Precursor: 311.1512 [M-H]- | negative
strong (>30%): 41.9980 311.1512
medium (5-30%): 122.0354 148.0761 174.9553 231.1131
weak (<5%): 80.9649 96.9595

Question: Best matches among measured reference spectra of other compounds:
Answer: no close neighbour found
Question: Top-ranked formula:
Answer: C17H20N4O2
Question: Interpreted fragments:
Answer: 231.1131 C13H15N2O2-, 122.0354 C5H4N3O-, 41.9980 CNO-
Question: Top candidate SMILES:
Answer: Cc1ccc(C(=O)NCCCNC(=O)c2cnccn2)cc1C
Question: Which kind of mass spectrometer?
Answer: Orbitrap ID-X
Question: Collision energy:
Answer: NCE 30
